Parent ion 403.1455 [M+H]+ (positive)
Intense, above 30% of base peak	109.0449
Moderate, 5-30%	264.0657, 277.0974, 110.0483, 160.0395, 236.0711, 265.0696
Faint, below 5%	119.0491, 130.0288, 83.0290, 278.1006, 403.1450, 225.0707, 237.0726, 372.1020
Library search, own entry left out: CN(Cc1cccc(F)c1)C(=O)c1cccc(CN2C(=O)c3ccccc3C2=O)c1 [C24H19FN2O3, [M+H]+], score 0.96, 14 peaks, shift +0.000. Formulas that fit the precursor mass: C24H19FN2O3 (+0.6 ppm), C16H20F6N2O3 (+1.0 ppm), C10H22F4N4O8 (+2.1 ppm), C12H23FN4O10 (-4.0 ppm); 162 CHNOPSFCl formulas within 10 ppm. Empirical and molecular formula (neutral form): C24H19FN2O3. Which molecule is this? 3-[(1,3-dioxo-2,3-dihydro-1H-isoindol-2-yl)methyl]-N-[(2-fluorophenyl)methyl]-N-methylbenzamide. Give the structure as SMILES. CN(Cc1ccccc1F)C(=O)c1cccc(CN2C(=O)c3ccccc3C2=O)c1. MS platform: Bruker timsTOF Pro 2. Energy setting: 40 eV. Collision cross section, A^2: 194.7.
